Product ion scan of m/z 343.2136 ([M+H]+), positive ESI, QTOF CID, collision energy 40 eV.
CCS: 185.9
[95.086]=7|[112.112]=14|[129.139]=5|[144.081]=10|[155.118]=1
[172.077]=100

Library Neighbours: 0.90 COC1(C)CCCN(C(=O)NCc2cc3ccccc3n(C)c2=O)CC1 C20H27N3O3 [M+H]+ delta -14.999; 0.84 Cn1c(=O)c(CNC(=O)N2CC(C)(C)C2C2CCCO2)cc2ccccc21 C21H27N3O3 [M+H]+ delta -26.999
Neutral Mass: 342.2056
Formula: C19H26N4O2
Precursor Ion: C19H27N4O2+
Fragments: 172.077 C11H10NO+; 144.081 C10H10N+; 112.112 C7H14N+
Smiles: Cn1c(=O)c(CNC(=O)NC(CN)C2CCCC2)cc2ccccc21
Name: 3-(2-amino-1-cyclopentylethyl)-1-[(1-methyl-2-oxo-1,2-dihydroquinolin-3-yl)methyl]urea
